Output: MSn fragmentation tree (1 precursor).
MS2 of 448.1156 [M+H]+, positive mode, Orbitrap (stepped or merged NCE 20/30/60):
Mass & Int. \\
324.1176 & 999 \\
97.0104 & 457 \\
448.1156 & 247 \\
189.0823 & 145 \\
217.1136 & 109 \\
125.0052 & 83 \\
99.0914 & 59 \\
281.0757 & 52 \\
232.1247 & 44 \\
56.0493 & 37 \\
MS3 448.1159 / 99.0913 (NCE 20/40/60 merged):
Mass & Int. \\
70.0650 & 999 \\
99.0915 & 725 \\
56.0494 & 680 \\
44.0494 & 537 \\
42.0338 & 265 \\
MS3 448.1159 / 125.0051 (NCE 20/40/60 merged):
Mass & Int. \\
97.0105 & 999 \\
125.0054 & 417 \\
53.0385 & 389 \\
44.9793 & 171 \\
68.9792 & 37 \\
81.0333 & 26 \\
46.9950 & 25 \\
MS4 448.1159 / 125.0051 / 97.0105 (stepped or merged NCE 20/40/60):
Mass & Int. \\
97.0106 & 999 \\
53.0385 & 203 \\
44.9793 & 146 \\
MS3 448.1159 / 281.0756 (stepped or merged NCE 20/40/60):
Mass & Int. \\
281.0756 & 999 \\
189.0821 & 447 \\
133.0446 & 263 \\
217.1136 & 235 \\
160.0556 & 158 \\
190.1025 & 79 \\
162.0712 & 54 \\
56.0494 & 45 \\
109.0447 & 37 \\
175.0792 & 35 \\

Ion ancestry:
C21H23FN3O3S2+, minus C16H12FNO3S2 gives C5H11N2+
C21H23FN3O3S2+, minus C15H18FN3O2S gives C6H5OS+, minus CO gives C5H5S+
C21H23FN3O3S2+, minus C8H9NOS gives C13H14FN2O2S+
FORMULA	C21H22FN3O3S2
NAME	1-{4-[5-(4-FLUOROPHENYL)-4-METHYL-1,1-DIOXIDO-3-ISOTHIAZOLYL]-1,4-DIAZEPAN-1-YL}-2-(3-THIENYL)ETHANONE
SMILES	CC1=C(c2ccc(F)cc2)S(=O)(=O)N=C1N1CCCN(C(=O)Cc2ccsc2)CC1
